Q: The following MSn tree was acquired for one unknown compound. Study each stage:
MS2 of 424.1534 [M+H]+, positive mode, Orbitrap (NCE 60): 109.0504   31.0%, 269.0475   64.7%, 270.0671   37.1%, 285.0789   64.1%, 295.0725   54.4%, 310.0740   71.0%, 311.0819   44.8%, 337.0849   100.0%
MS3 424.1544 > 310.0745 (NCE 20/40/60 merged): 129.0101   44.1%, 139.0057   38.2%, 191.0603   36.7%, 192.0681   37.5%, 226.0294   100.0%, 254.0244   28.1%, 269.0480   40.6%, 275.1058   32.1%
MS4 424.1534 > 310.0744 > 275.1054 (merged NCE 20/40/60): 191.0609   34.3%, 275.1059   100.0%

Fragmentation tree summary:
C22H23ClN5O2+ -(C5H10N2O)-> C17H13ClN3O+ -(Cl)-> C17H13N3O+
Write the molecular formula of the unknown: C22H22ClN5O2. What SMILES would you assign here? c1cc(C2=NC(CC(=O)NCC)c3nnc(C)n3-c3ccc(OC)cc32)ccc1Cl.
